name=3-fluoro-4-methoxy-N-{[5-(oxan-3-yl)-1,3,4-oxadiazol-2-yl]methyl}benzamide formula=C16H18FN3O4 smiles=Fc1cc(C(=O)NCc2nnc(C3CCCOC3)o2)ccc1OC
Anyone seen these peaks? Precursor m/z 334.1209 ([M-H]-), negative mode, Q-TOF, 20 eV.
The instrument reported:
128.0714=11
153.0671=100 (C7H9N2O2-)
191.0258=8
206.0504=32
280.0969=3
307.1099=25 (C15H16FN2O4-)
334.1211=91 (C16H17FN3O4-)
CCS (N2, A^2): 186.8
